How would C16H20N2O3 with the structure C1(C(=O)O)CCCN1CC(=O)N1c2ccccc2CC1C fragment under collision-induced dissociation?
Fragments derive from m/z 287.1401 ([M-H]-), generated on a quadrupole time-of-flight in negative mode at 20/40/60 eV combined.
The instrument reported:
mass | INTENSITY | label
:--- | :--- | :---
110.060 | 11 | C6H8NO-
116.050 | 54 | C8H6N-
126.056 | 100 | C6H8NO2-
130.066 | 25 | C9H8N-
132.082 | 55 | C9H10N-
154.051 | 45 | C7H8NO3-
287.140 | 36 | C16H19N2O3-
CCS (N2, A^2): 181.0
